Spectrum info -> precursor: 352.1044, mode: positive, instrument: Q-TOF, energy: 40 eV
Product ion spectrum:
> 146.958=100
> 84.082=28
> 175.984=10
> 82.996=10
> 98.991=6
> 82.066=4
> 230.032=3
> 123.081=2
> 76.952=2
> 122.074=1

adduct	[M+H]+
neutral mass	351.0963
precursor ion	C17H22NO3S2+
fragments	175.984 C5H6NO2S2+, 146.958 C4H3O2S2+, 84.082 C5H10N+
diagnostic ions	84.082 = tetrahydropyridinium (piperidine type)
formula	C17H21NO3S2
rdbe	8
groups	sulfonamide, benzene ring, piperidine, thiophene
smiles	Cc1ccc(C)c(OC2CCN(S(=O)(=O)c3ccsc3)CC2)c1
